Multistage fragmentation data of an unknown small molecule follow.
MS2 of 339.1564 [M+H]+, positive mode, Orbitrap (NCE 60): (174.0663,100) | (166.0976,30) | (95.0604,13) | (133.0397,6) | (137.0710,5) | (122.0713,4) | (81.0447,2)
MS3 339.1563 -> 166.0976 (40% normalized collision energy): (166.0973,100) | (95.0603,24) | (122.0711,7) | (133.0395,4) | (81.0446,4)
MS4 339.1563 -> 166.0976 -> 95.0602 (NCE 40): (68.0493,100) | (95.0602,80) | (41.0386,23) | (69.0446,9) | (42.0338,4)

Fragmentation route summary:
C17H19N6O2+ -(C9H7N3O)-> C8H12N3O+
formula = C17H18N6O2
smiles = Cc1nc2ccc(NC(=O)c3cc(N4CCOCC4)ncn3)cc2[nH]1
